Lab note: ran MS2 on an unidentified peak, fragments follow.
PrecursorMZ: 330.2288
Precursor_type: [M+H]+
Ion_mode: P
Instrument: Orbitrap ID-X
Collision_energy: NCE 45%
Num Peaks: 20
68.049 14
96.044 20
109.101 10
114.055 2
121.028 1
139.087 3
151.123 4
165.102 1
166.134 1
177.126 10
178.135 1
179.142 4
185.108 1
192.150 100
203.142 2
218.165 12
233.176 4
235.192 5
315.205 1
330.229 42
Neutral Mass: 329.2216
Precursor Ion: C18H28N5O+
Fragments: 235.192 C13H23N4+; 218.165 C13H20N3+; 192.150 C11H18N3+; 179.142 C10H17N3+; 177.126 C10H15N3+; 151.123 C9H15N2+; 96.044 C5H6NO+; 68.049 C4H6N+
Formula: C18H27N5O
Rdbe: 8
Smiles: Cc1nc(N2CCN(Cc3coc(C)n3)CC2)cc(C(C)(C)C)n1
